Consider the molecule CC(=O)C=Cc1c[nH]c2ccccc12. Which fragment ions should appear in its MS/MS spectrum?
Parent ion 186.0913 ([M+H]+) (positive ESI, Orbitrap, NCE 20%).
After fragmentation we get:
mz: 43.0177,69.0332,143.0729,144.0808,158.0965,168.0810,186.0916
norm. int.: 7,3,5,16,5,22,100
